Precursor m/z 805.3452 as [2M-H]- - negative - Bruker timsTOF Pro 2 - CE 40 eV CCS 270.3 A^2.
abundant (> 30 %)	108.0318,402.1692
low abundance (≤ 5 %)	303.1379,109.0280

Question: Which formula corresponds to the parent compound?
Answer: C21H21N7O2
Question: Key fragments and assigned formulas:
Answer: 402.1692 C21H20N7O2-; 108.0318 C3H2N5-
Question: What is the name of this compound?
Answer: N-{4-[(1-phenylethyl)amino]phenyl}-3-[3-(4H-1,2,4-triazol-3-yl)-1,2,4-oxadiazol-5-yl]propanamide
Question: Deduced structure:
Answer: CC(Nc1ccc(NC(=O)CCc2nc(-c3nnc[nH]3)no2)cc1)c1ccccc1
